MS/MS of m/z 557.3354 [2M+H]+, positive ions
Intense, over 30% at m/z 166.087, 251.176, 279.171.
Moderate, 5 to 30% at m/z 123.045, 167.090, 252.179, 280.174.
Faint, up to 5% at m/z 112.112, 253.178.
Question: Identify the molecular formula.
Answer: C15H22N2O3
Question: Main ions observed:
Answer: 279.171 C15H23N2O3+; 251.176 C14H23N2O2+; 166.087 C9H12NO2+; 123.045 C7H7O2+
Question: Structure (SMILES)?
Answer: CCc1occc1C(=O)N1CCNC(=O)C1CC(C)C
Question: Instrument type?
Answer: Bruker timsTOF Pro 2
Question: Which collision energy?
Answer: 40 eV
Question: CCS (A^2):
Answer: 227.9
